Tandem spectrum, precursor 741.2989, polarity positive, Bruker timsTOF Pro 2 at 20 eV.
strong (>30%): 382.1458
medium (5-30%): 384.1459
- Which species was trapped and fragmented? [2M+Na]+
- Neutral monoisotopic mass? 359.1555
- Based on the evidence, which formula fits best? C20H25NO3S
- Peak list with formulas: 382.1458 C20H25NNaO3S+
